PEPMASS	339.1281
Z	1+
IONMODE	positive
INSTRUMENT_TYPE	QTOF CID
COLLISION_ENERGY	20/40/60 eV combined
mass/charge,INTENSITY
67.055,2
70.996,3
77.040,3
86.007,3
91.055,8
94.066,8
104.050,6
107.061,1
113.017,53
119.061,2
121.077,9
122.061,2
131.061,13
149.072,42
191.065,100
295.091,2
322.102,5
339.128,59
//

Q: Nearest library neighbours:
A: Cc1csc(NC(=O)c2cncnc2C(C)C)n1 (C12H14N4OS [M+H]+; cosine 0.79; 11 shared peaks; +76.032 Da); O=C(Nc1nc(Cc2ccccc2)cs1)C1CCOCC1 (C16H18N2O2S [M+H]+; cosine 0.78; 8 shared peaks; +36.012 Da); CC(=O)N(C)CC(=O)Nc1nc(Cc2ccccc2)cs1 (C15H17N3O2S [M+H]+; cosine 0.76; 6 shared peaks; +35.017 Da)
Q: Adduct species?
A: [M+H]+
Q: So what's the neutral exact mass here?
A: 338.1201
Q: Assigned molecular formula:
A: C18H18N4OS
Q: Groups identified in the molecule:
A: amide, benzene ring, thiazole, pyrimidine
Q: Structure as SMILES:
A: c1ncnc(C(C)C)c1C(=O)Nc1nc(Cc2ccccc2)cs1
